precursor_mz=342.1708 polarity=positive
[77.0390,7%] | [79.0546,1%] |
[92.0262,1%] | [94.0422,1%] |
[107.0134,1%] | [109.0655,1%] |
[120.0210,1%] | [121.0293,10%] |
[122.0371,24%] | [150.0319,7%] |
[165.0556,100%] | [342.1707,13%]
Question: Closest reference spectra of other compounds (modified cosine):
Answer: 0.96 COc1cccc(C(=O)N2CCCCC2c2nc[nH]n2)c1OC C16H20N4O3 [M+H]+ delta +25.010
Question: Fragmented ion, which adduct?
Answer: [M+H]+
Question: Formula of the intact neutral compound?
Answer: C20H23NO4
Question: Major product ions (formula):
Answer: 165.0556 C9H9O3+, 122.0371 C7H6O2+, 121.0293 C7H5O2+
Question: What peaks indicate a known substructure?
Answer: 77.0390 = phenyl
Question: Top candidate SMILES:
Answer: COc1cccc(C(=O)N2CCC(Oc3ccccc3)CC2)c1OC
Question: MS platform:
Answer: Bruker timsTOF Pro 2
Question: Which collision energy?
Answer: 20/40/60 eV combined
Question: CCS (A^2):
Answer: 183.6
